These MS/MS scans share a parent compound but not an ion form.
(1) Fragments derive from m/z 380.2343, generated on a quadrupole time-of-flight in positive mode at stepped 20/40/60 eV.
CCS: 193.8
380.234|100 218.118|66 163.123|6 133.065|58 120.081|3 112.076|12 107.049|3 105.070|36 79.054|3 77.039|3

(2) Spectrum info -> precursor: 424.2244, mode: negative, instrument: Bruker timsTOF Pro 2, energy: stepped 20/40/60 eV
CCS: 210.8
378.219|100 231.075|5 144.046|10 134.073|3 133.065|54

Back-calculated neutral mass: 379.2270 from 380.2343 as [M+H]+, 379.2262 from 424.2244 as [M+HCOO]-.
{"formula": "C23H29N3O2", "fragments": "from the [M+H]+ precursor, 218.118 C13H16NO2+; 163.123 C10H15N2+; 133.065 C9H9O+; 112.076 C6H10NO+; 105.070 C8H9+", "smiles": "CC(CNC(=O)C1COc2ccccc2C1)N1CCN(c2ccccc2)CC1"}
